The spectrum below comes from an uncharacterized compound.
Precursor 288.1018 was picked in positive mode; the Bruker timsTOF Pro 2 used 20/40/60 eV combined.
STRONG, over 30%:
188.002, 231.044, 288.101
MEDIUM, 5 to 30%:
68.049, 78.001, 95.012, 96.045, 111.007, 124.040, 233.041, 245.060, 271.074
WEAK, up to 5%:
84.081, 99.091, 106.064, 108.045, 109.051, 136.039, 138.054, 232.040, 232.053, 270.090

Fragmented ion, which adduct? [M+H]+. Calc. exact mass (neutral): 287.0940. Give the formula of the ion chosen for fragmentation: C11H18N3O4S+. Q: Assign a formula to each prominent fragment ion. 271.074 C11H15N2O4S+, 245.060 C9H13N2O4S+, 231.044 C8H11N2O4S+, 188.002 C6H6NO4S+, 124.040 C6H6NO2+, 96.045 C5H6NO+, 78.001 CH4NOS+, 68.049 C4H6N+. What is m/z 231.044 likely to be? C8H11N2O4S+. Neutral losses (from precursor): H3N (ammonia) to 271.074. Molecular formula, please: C11H17N3O4S. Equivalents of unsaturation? 5. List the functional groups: amide, secondary amine, sulfonamide, piperazine, furan. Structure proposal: CNS(=O)(=O)c1ccc(C(=O)N2CCNC(C)C2)o1. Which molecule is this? N-methyl-5-(3-methylpiperazine-1-carbonyl)furan-2-sulfonamide.
